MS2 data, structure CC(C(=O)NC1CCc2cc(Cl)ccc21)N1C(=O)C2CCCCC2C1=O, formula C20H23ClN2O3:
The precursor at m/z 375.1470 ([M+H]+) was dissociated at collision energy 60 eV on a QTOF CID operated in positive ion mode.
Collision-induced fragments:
{"mz_array": [70.028, 81.070, 109.103, 115.054, 116.062, 151.031, 180.103],
 "intensity_array": [0.09, 0.11, 0.06, 0.68, 1.00, 0.64, 0.15],
 "label": ["C3H4NO+", "C6H9+", "", "C9H7+", "C9H8+", "C9H8Cl+", "C10H14NO2+"]}
Collision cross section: 193.0
